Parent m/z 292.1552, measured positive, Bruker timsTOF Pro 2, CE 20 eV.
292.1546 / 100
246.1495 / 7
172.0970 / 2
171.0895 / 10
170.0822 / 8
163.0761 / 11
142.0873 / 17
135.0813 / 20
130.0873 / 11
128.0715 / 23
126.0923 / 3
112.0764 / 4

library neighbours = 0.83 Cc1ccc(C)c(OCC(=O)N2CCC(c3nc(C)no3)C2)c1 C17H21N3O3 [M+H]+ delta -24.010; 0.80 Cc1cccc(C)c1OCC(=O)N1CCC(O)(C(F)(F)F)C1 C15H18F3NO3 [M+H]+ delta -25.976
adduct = [M+H]+
neutral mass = 291.1471
candidate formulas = C16H21NO4 (+3.0 ppm), C14H23F2NOS (+3.7 ppm), C11H22ClN5O2 (+5.9 ppm), C6H20ClF2N9 (-6.5 ppm), C16H22ClN3 (-7.9 ppm); 18 CHNOPSFCl formulas within 10 ppm
formula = C16H21NO4
smiles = Cc1ccc(C)c(OCC(=O)N2CCC(C(=O)O)CC2)c1
